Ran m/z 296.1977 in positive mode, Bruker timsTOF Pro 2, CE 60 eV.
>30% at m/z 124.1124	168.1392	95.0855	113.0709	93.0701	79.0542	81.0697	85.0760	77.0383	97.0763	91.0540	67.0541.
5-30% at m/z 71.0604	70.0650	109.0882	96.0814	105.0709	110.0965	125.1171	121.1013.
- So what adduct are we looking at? [M+H]+
- Anyone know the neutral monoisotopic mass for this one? 295.1896
- Precursor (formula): C15H26N3O3+
- Fragment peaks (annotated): 168.1392 C10H18NO+; 124.1124 C8H14N+; 113.0709 C5H9N2O+; 95.0855 C7H11+; 93.0701 C7H9+; 85.0760 C4H9N2+; 81.0697 C6H9+; 79.0542 C6H7+
- What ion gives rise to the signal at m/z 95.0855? C7H11+
- Which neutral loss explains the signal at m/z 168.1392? C5H8N2O2
- Which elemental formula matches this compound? C15H25N3O3
- Double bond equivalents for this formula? 5
- Notes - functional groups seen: amide; lactam; tertiary amine; piperazine; pyrrolidine
- Elucidated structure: CC1N(CC(=O)N2CCNC(=O)C2)CCC12CCOCC2
- Identify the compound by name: 4-(2-{1-methyl-8-oxa-2-azaspiro[4.5]decan-2-yl}acetyl)piperazin-2-one
